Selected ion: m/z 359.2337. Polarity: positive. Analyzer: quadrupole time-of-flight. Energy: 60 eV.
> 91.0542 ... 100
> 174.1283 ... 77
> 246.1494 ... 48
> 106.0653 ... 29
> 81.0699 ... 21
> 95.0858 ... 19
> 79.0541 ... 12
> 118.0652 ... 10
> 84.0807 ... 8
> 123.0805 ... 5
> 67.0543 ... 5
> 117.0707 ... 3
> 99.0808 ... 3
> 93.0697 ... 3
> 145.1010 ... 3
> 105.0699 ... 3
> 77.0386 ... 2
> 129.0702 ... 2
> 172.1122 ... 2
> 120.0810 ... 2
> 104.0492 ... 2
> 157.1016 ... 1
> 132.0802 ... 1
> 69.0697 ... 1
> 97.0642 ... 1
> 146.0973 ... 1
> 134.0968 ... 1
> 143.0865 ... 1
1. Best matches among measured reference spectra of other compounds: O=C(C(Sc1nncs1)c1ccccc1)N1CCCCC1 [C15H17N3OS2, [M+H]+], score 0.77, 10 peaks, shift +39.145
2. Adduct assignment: [M+H]+
3. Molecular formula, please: C21H30N2O3
4. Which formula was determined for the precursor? C21H31N2O3+
5. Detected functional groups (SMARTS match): carboxylic acid; amide; tertiary amine; benzene ring; piperidine
6. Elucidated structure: O=C(O)CCC1CCCN(C(C(=O)N2CCCCC2)c2ccccc2)C1
7. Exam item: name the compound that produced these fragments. 3-{1-[2-oxo-1-phenyl-2-(piperidin-1-yl)ethyl]piperidin-3-yl}propanoic acid
